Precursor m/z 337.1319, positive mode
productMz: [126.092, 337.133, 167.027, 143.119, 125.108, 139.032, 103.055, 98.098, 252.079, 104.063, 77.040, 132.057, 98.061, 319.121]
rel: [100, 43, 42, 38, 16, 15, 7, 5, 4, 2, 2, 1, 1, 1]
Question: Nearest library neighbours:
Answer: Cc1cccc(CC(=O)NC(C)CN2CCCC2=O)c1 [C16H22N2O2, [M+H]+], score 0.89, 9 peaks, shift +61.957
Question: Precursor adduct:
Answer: [M+H]+
Question: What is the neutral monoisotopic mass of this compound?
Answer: 336.1241
Question: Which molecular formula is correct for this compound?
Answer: C17H21ClN2O3
Question: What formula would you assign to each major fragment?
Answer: 167.027 C9H8ClO+; 143.119 C7H15N2O+; 126.092 C7H12NO+
Question: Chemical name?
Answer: 2-(5-chloro-2,3-dihydro-1-benzofuran-7-yl)-N-[1-(2-oxopyrrolidin-1-yl)propan-2-yl]acetamide
Question: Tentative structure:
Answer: CC(CN1CCCC1=O)NC(=O)Cc1cc(Cl)cc2c1OCC2
Question: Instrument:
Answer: Bruker timsTOF Pro 2
Question: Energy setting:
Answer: stepped 20/40/60 eV
Question: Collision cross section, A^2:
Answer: 180.1
